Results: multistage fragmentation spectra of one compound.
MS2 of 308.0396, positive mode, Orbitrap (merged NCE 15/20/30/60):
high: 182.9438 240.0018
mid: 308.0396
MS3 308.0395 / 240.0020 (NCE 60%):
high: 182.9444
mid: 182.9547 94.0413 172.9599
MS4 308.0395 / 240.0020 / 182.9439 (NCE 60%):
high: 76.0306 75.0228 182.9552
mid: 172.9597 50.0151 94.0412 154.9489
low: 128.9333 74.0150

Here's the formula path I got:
C13H15BrN3O+, minus C3H4N2 gives C10H11BrNO+, minus C3H7N gives C7H4BrO+
Which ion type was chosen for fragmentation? [M+H]+. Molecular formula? C13H14BrN3O. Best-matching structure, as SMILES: O=C(NCCCn1ccnc1)c1ccccc1Br.
